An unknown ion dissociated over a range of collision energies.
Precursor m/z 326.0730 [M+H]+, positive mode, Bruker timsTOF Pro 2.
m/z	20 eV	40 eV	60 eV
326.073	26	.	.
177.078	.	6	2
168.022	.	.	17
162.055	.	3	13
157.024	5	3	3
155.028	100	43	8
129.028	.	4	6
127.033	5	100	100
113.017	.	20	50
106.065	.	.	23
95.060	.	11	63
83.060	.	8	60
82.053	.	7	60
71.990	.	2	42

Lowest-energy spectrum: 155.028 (C6H7N2OS+) on top. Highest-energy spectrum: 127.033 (C5H7N2S+) on top.
{"formula": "C14H16ClN3O2S", "smiles": "COc1cc(Cl)c(C)cc1NC(=O)CSc1nccn1C"}
